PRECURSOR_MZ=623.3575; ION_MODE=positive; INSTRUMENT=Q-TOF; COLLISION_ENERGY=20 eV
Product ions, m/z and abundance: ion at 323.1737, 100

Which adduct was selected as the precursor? [2M+Na]+
Candidate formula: C18H24N2O2
Which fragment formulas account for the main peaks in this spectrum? 323.1737 C18H24N2NaO2+
